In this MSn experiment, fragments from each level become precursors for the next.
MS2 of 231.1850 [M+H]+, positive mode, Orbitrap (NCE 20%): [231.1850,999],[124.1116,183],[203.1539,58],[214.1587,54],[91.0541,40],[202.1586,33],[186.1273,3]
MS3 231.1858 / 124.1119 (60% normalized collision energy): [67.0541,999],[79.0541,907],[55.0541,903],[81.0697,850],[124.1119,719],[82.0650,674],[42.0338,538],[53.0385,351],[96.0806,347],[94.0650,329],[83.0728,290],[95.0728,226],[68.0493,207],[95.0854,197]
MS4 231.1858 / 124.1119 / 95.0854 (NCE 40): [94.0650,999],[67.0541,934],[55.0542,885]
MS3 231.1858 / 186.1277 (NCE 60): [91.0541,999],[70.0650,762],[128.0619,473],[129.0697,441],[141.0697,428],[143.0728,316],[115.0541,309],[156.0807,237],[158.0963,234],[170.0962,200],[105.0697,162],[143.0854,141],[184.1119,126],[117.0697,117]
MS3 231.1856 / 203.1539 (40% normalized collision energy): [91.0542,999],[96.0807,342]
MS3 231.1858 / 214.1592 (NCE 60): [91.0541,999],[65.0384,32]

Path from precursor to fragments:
C15H23N2+, minus C7H9N gives C8H14N+, minus CH3N gives C7H11+
C15H23N2+, minus C2H7N gives C13H16N+
C15H23N2+, minus C2H4 gives C13H19N2+
C15H23N2+, minus H3N gives C15H20N+
Neutral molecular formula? C15H22N2. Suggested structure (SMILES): C(c1ccccc1)N1CCCCC12CCNC2.
